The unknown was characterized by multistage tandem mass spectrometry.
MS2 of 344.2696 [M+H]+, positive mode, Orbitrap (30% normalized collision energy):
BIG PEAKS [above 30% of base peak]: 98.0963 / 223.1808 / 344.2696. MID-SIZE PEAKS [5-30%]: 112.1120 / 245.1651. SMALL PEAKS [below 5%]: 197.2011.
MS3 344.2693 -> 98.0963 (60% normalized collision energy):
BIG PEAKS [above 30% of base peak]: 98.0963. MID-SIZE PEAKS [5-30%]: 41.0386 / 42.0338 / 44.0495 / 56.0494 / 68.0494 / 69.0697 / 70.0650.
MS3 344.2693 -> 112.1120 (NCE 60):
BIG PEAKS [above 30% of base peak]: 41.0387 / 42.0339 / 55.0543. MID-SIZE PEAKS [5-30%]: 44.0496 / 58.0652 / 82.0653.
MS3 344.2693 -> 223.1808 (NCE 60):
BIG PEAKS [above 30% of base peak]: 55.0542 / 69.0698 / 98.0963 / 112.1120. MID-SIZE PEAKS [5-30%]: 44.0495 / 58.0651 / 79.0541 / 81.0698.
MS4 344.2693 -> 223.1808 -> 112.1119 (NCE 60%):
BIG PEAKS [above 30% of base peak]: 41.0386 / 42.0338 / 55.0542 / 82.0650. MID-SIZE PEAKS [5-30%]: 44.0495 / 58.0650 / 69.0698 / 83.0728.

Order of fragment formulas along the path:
C21H34N3O+ -(C15H22N2O)-> C6H12N+
C21H34N3O+ -(C14H20N2O)-> C7H14N+
C21H34N3O+ -(C8H11N)-> C13H23N2O+ -(C6H9NO)-> C7H14N+
1. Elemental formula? C21H33N3O
2. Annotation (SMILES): c1(C)cccc(NC(=O)N2CCC(CN3CCCC(C)C3)CC2)c1C
3. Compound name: N-(2,3-dimethylphenyl)-4-[(3-methylpiperidin-1-yl)methyl]piperidine-1-carboxamide
